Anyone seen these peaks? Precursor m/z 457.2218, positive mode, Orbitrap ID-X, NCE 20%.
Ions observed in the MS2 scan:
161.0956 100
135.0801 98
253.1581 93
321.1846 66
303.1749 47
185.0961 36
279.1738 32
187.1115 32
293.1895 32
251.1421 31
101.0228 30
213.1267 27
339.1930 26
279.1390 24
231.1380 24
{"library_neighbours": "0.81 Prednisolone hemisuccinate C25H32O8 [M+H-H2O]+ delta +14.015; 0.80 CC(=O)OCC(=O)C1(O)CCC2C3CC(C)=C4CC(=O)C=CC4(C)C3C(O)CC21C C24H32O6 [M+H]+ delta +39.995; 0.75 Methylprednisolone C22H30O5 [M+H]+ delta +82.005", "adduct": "[M+H-H2O]+", "formula": "C26H34O8", "name": "Methylprednisolone hemisuccinate", "smiles": "CC1CC2C(C(O)CC3(C)C2CCC3(O)C(=O)COC(=O)CCC(=O)O)C2(C)C=CC(=O)C=C12"}
